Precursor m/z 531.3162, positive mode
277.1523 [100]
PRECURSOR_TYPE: [2M+Na]+
Determine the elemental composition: C13H22N2O3
MS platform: Bruker timsTOF Pro 2
CE: 20/40/60 eV combined
Collision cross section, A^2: 248.9
